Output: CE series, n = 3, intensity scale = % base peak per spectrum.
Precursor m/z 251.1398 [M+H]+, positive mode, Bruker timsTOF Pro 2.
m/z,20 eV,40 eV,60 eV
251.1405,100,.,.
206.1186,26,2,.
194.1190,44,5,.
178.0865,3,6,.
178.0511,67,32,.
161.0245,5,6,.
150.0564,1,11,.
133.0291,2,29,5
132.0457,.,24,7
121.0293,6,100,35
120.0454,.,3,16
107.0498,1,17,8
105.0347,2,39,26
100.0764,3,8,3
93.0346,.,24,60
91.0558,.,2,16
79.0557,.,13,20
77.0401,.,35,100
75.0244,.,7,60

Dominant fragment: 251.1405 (C13H19N2O3+) at low energy, 77.0401 (C6H5+) at high energy.
Fragments	206.1186 C12H16NO2+; 194.1190 C11H16NO2+; 178.0511 C9H8NO3+; 150.0564 C8H8NO2+; 133.0291 C8H5O2+; 132.0457 C8H6NO+; 121.0293 C7H5O2+; 120.0454 C7H6NO+
Formula	C13H18N2O3
Smiles	CCN(CC)C(=O)c1cccc(OCC(N)=O)c1
